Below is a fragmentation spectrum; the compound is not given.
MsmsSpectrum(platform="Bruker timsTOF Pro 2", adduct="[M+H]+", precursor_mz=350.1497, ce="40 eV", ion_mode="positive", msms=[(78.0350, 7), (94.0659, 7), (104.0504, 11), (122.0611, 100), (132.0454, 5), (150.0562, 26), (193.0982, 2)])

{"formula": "C15H19F4N3O2", "name": "1-(3-ethoxypyridine-2-carbonyl)-4-(2,2,3,3-tetrafluoropropyl)piperazine", "smiles": "C1CN(CC(F)(F)C(F)F)CCN1C(=O)c1ncccc1OCC"}
